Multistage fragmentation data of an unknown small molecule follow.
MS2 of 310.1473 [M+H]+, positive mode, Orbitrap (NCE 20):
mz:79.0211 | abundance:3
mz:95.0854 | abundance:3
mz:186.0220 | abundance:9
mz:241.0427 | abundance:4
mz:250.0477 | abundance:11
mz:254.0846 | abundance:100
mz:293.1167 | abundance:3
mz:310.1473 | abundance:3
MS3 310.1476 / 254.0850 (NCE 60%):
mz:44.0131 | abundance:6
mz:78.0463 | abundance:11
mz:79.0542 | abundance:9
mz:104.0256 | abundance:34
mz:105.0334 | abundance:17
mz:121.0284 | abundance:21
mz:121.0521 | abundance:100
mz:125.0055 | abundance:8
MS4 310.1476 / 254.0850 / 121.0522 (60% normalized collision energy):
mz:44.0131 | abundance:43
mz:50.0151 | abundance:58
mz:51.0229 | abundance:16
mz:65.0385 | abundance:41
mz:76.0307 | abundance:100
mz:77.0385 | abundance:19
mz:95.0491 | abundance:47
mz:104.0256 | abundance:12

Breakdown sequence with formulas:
C16H24NO3S+, minus C4H8 gives C12H16NO3S+, minus C5H9O2S gives C7H7NO+
Empirical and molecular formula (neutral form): C16H23NO3S
Structure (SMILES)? CC(C)(C)NC(=O)c1ccc(S(=O)(=O)C2CCCC2)cc1
